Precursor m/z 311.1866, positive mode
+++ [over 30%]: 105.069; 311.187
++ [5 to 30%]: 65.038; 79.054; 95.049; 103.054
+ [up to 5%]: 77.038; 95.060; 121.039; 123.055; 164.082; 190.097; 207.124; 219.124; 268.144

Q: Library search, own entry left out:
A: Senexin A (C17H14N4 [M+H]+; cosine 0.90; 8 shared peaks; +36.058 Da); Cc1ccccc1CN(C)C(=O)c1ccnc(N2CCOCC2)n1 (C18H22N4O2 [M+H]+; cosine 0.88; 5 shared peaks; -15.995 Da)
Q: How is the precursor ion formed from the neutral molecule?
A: [M+H]+
Q: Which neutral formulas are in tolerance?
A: C18H22N4O (-0.1 ppm), C15H23FN4O2 (-3.8 ppm), C11H19FN10 (+4.9 ppm), C15H28F2O2S (+4.9 ppm); 12 CHNOPSFCl formulas within 5 ppm
Q: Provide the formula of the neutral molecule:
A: C18H22N4O
Q: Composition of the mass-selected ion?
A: C18H23N4O+
Q: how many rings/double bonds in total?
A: 10
Q: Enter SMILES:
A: Cc1nnccc1C(=O)N1CCN(CCc2ccccc2)CC1
Q: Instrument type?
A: Orbitrap ID-X
Q: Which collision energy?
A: merged NCE 15/20/30/60
